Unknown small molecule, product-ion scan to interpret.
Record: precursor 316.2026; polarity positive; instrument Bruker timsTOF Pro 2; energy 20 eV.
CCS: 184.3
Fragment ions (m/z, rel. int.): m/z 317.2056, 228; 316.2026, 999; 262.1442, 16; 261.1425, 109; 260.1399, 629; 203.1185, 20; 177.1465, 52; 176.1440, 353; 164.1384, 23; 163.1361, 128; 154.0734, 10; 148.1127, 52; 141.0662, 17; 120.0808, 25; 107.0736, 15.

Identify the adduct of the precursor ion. [M+H]+. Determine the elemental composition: C18H25N3O2. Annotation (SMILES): CN(Cc1cc(=O)n(C)c(=O)n1C)c1ccc(C(C)(C)C)cc1.
